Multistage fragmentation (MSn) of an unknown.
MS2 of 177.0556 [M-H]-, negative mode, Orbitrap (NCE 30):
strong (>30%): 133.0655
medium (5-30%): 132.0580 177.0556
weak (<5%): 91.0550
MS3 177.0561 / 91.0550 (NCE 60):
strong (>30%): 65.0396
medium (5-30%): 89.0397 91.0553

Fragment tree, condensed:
C10H9O3-, minus C3H2O3 gives C7H7-
FORMULA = C10H10O3
CLASS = Benzofurans / Benzofuranones
NP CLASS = Polyketides / Cyclic polyketides
SMILES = CCC1OC(=O)c2cc(O)ccc21
NAME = 3-ethyl-6-hydroxyphthalide
REPORTED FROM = Curvularia lunata
